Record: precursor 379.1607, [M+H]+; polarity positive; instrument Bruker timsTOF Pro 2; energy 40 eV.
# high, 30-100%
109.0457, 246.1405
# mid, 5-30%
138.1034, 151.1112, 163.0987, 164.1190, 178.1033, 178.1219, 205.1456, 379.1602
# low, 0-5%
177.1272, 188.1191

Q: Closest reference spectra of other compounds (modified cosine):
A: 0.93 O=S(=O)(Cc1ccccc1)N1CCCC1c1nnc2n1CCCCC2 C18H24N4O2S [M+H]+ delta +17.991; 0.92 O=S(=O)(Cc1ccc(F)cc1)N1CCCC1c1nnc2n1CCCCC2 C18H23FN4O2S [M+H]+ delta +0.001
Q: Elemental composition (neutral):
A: C18H23FN4O2S
Q: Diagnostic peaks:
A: 109.0457 = fluorobenzyl
Q: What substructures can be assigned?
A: sulfonamide; benzene ring; pyrrolidine; aryl fluoride
Q: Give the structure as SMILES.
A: C1CCC(c2nnc3n2CCCCC3)N1S(=O)(=O)Cc1ccccc1F
